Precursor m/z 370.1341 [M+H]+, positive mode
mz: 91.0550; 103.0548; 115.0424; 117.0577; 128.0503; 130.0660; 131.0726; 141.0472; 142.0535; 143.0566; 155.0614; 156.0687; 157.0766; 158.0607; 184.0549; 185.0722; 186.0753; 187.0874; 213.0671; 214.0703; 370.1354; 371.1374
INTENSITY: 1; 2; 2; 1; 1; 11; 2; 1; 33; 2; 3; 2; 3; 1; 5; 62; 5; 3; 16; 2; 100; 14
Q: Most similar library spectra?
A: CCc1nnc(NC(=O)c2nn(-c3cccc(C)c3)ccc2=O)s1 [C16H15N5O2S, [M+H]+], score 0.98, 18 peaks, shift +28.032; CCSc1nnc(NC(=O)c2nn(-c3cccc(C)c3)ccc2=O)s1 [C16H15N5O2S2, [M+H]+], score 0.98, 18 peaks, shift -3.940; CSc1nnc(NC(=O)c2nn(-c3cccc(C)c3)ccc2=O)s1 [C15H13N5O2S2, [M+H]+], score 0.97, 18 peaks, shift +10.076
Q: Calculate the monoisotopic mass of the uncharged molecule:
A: 369.1259
Q: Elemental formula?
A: C18H19N5O2S
Q: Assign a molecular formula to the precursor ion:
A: C18H20N5O2S+
Q: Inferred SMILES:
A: Cc1ccc(-n2ccc(=O)c(C(=O)Nc3nnc(CC(C)C)s3)n2)cc1
Q: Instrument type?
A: Bruker timsTOF Pro 2
Q: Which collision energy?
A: stepped 20/40/60 eV
Q: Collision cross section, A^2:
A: 193.9
